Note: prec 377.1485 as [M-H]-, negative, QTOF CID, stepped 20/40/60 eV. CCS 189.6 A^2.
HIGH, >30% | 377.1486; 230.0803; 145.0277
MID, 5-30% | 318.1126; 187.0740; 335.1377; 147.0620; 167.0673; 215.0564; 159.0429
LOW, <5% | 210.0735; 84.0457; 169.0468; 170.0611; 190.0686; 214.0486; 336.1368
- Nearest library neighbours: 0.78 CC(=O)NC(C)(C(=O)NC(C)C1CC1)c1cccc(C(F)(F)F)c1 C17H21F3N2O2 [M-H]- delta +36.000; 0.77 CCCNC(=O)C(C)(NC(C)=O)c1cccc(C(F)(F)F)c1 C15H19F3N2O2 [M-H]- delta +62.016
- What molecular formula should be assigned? C20H21F3N2O2
- What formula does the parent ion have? C20H20F3N2O2-
- Groups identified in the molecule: amide, benzene ring, trifluoromethyl
- Best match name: 3-acetamido-3-phenyl-N-{1-[3-(trifluoromethyl)phenyl]ethyl}propanamide
- Elucidated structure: CC(=O)NC(CC(=O)NC(C)c1cccc(C(F)(F)F)c1)c1ccccc1
